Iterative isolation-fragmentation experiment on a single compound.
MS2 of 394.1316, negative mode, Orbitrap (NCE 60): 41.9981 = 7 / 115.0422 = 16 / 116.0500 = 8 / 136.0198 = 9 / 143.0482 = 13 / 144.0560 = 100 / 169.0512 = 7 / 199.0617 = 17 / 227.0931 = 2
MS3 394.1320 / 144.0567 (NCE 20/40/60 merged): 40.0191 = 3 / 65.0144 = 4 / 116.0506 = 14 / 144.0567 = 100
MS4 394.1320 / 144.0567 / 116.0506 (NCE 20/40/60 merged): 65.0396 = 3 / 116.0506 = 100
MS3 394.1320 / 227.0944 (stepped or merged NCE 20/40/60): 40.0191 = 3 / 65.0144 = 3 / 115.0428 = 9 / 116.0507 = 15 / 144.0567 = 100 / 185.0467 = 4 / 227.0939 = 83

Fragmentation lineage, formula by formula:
C20H17FN5O3-, minus C12H11FN2O3 gives C8H6N3-, minus N2 gives C8H6N-
C20H17FN5O3-, minus C8H6FNO2 gives C12H11N4O-
Which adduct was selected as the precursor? [M-H]-
Suggest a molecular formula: C20H18FN5O3
Structure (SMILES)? COc1ccc(C2=NOC(CNC(=O)c3cn[nH]c3-c3ccncc3)C2)cc1F
